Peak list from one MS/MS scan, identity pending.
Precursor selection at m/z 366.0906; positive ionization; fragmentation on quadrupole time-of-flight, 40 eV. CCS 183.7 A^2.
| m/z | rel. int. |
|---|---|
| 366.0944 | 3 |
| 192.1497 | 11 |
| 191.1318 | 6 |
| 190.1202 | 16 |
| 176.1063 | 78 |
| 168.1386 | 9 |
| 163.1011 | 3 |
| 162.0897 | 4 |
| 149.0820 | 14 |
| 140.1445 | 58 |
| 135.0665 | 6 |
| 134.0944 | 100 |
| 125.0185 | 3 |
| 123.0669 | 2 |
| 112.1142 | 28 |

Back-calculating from [M+Na]+, 366.0906 - 22.9892 yields a neutral mass of 343.1014 Da.
At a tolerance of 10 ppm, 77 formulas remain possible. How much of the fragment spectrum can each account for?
C11H19F2N3O5S +0.1 ppm, 100%
C16H22ClNO3S +1.4 ppm, 100%
C15H22NO4PS +1.9 ppm, 100%
C14H21N3O3S2 -3.1 ppm, 100%
No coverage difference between C16H22ClNO3S and C14H21N3O3S2 was observed; formula = C16H22ClNO3S (+1.4 ppm, RDBE 6).
The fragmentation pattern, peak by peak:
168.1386 C10H18NO+, loss of C6H4ClNaO2S
149.0820 C7H12NNaO+, loss of C9H10ClO2S
140.1445 C9H18N+, loss of C7H4ClNaO3S
134.0944 C7H13NNa+, loss of C9H9ClO3S
112.1142 C7H14N+, loss of C9H8ClNaO3S
Candidate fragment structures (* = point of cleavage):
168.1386 *C(C)C(=O)N1CC(C)CC(C)C1
134.0944 *N1CC(C)CC(C)C1
112.1142 *N1CC(C)CC(C)C1
Matched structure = 2-(2-chlorobenzenesulfonyl)-1-(3,5-dimethylpiperidin-1-yl)propan-1-one, C16H22ClNO3S, CC1CC(C)CN(C(=O)C(C)S(=O)(=O)c2ccccc2Cl)C1
